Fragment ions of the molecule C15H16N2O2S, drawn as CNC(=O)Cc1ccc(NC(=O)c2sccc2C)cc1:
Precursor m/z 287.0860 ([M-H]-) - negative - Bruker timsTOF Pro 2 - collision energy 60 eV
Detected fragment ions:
Moderate:
96.004 [C5H4S-]
Major:
70.996, 97.012 [C5H5S-]
CCS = 174.4
